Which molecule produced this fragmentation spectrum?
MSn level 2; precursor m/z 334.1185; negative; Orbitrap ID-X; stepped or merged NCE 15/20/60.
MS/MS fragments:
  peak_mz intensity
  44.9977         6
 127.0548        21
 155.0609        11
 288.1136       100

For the [M+HCOO]- case the neutral comes to 334.1185 - 44.9982 = 289.1203 Da.
Of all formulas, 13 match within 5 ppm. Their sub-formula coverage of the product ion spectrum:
C8H21F2N5S2 -1.2 ppm, 85%
C10H19N5O3S -1.9 ppm, 77%
C8H13F2N9O -2.8 ppm, 100%
C18H15N3O -4.2 ppm, 100%
Candidate C18H15N3O preferred (-4.2 ppm, RDBE 13); candidates such as C8H13F2N9O achieve the same coverage only with more heteroatom kinds.
My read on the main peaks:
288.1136 C18H14N3O-, loss of formic acid from the adduct (CH2O2)
155.0609 C10H7N2-, loss of C9H9NO3
Record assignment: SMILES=c1(C(=O)NCc2ccccc2)cnnc(-c2ccccc2)c1; formula=C18H15N3O
